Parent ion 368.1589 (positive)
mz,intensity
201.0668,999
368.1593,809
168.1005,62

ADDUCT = [M+H]+
NEUTRAL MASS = 367.1508
FORMULA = C18H20F3N3O2
GROUPS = amide; benzene ring; pyrimidine; trifluoromethyl
SMILES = O=C(CCc1nc2ccccc2c(=O)[nH]1)NC1CCCC(C(F)(F)F)C1
INSTRUMENT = Bruker timsTOF Pro 2
COLLISION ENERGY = 20 eV
CCS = 189.5
